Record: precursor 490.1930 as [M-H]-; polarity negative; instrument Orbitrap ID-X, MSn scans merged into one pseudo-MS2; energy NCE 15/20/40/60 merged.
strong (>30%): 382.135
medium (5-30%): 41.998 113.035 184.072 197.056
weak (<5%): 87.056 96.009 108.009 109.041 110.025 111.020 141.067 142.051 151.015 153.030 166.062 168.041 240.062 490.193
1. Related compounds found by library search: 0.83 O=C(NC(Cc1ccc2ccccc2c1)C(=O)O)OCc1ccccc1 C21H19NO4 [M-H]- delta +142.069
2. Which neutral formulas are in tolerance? C17H29F4N5O7 (-0.1 ppm), C19H35ClN7O2PS (+0.7 ppm), C22H28F2N7O2P (-1.5 ppm), C22H29N5O8 (-2.7 ppm), C22H32ClF6NO2 (-4.7 ppm); 126 CHNOPSFCl formulas within 5 ppm
3. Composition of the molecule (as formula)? C22H29N5O8
4. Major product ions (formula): 382.135 C15H20N5O7-; 197.056 C8H9N2O4-; 184.072 C7H10N3O3-; 151.015 C6H3N2O3-; 141.067 C6H9N2O2-; 113.035 C4H5N2O2-; 41.998 CNO-
5. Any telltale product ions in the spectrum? 41.998 = cyanate
6. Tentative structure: CCOC(=O)C=CC(=O)N(CC(N)=O)NC(=O)C(C)NC(=O)C(C)NC(=O)OCc1ccccc1
